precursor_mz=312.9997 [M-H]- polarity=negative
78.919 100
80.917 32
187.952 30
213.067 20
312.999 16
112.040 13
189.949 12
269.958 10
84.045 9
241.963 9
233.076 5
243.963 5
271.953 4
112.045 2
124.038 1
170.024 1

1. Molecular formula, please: C12H12BrFN2O2
2. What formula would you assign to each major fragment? 269.958 C10H6BrFNO2-, 241.963 C9H6BrFNO-, 233.076 C12H10FN2O2-, 213.067 C12H9N2O2-, 187.952 C6H4BrFN-, 112.040 C5H6NO2-, 84.045 C4H6NO-, 78.919 Br-
3. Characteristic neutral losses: BrH (hydrogen bromide) to 233.076
4. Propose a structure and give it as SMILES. CN1CC(C(=O)Nc2ccc(F)c(Br)c2)CC1=O
5. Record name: N-(3-bromo-4-fluorophenyl)-1-methyl-5-oxopyrrolidine-3-carboxamide
6. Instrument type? Bruker timsTOF Pro 2
7. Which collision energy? 40 eV
8. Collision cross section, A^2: 162.9
